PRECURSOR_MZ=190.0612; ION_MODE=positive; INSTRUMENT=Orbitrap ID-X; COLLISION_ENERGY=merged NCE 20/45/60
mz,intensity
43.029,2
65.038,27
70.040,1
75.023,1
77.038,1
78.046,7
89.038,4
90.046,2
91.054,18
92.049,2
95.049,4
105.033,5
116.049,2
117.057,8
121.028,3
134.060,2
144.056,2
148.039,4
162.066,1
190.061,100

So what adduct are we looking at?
[M+H]+
Elemental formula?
C9H7N3O2
Output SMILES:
O=C(O)c1cccc(-n2ccnn2)c1
